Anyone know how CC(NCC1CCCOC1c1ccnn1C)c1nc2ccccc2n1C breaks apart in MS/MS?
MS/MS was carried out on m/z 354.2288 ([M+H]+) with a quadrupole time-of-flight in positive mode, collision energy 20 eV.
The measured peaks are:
strong (>30%): 133.0766 [C8H9N2+] 159.0923 [C10H11N2+] 222.1610 [C12H20N3O+] 354.2294 [C20H28N5O+]
medium (5-30%): 165.1033 [C9H13N2O+] 188.1192 [C11H14N3+]
weak (<5%): 179.1187 [C10H15N2O+]
Collision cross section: 183.6
